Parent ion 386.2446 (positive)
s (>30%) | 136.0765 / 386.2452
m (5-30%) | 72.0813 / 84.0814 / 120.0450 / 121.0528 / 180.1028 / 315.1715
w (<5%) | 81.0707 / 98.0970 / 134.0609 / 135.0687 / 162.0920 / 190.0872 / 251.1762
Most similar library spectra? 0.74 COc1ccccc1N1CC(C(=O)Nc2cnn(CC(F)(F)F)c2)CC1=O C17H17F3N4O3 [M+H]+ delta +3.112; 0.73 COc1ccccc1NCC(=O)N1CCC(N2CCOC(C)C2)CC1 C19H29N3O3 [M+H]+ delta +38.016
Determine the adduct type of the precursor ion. [M+H]+
Give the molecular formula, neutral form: C22H31N3O3
Parent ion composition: C22H32N3O3+
Key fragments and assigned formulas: 315.1715 C18H23N2O3+; 136.0765 C8H10NO+; 121.0528 C7H7NO+
Any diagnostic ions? 84.0814 = tetrahydropyridinium (piperidine type)
Predicted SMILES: COc1ccccc1N1CC(C(=O)N2CCC(C)(N3CCCC3)CC2)CC1=O
Instrument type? Bruker timsTOF Pro 2
Collision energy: stepped 20/40/60 eV
CCS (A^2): 185.5
